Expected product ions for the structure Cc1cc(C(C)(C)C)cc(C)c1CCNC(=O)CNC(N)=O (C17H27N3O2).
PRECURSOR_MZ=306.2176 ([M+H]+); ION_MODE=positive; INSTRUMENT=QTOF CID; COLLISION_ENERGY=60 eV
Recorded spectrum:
peak peak_mz Intensity
1 91.054 17
2 105.070 34
3 115.055 6
4 116.062 4
5 117.071 13
6 118.078 4
7 119.086 22
8 121.102 5
9 129.071 8
10 131.086 38
11 133.101 57
12 135.117 10
13 143.086 3
14 144.094 12
15 145.100 13
16 146.108 5
17 147.117 15
18 159.117 100
19 174.141 34
20 189.164 15
Collision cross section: 181.1
